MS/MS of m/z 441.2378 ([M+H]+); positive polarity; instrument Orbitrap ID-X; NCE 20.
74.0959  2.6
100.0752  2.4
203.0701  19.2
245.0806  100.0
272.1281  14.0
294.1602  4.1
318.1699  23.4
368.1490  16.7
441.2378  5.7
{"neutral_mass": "440.2311", "formula": "C25H32N2O5", "rdbe": "11", "smiles": "CCN(CC)C(=O)C1CCC(=O)N(c2ccc(OC)cc2)C1c1ccc(OC)c(OC)c1"}
